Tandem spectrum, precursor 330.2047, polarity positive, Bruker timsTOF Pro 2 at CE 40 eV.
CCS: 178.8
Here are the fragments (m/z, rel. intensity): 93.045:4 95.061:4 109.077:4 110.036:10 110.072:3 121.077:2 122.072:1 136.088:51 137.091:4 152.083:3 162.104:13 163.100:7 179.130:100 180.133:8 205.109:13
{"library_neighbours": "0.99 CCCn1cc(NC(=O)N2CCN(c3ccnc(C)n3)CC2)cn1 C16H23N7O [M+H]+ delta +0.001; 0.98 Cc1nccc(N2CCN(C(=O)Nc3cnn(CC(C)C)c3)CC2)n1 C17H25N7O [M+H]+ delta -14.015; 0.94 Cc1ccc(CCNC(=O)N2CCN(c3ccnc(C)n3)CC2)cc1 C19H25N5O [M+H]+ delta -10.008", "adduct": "[M+H]+", "neutral_mass": "329.1964", "candidate_formulas": "C13H24FN7O2 (-0.4 ppm), C14H28N5O2P (-1.9 ppm), C16H23N7O (+3.1 ppm), C15H27N3O5 (+7.1 ppm); 22 CHNOPSFCl formulas within 10 ppm", "formula": "C16H23N7O", "fragments": "179.130 C9H15N4+, 162.104 C9H12N3+, 136.088 C7H10N3+", "groups": "urea, piperazine, pyrazole, pyrimidine", "smiles": "Cc1nccc(N2CCN(C(=O)Nc3cnn(C(C)C)c3)CC2)n1"}
